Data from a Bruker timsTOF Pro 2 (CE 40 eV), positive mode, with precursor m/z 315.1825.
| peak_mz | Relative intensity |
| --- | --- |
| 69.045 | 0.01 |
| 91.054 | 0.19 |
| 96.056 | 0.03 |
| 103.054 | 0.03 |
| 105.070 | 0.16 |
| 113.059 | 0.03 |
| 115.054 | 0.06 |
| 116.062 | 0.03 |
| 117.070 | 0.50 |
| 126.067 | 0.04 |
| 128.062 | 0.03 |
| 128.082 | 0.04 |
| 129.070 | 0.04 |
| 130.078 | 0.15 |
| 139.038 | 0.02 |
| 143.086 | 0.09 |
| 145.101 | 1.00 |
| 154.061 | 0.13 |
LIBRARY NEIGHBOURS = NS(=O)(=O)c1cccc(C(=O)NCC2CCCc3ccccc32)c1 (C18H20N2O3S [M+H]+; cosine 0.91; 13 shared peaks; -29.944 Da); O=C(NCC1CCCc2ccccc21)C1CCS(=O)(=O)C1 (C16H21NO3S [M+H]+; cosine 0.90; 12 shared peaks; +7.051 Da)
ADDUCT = [M+H]+
FORMULA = C17H22N4O2
DIAGNOSTIC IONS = 91.054 = benzyl/tropylium
NAME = 3-(3-methoxy-1-methyl-1H-pyrazol-4-yl)-1-{6,7,8,9-tetrahydro-5H-benzo[7]annulen-6-yl}urea
SMILES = COc1nn(C)cc1NC(=O)NC1CCCc2ccccc2C1
